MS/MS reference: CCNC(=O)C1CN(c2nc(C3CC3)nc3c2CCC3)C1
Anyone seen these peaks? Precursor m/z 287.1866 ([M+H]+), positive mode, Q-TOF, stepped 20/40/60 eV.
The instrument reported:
67.055: 2.3 | 80.050: 2.9 | 94.066: 9.3 | 107.062: 2.2
121.077: 23.3 | 159.092: 8.9 | 176.119: 7.6 | 188.119: 48.9
216.150: 2.9 | 287.187: 100.0
Collision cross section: 174.9
